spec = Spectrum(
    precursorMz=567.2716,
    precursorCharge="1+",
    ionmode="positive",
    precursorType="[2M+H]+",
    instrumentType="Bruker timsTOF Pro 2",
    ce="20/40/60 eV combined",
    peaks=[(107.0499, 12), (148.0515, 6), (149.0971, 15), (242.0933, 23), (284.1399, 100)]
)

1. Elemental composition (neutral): C16H17N3O2
2. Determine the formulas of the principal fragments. 284.1399 C16H18N3O2+, 242.0933 C13H12N3O2+, 149.0971 C10H13O+
3. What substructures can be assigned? benzene ring; pyridine
4. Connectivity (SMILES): CC(C)Oc1cccc(Cn2nc3ccccn3c2=O)c1
